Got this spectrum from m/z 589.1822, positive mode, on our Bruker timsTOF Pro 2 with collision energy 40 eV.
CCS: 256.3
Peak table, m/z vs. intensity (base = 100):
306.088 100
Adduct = [2M+Na]+
Neutral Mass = 283.0975
Formula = C14H18ClNO3
Rdbe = 6
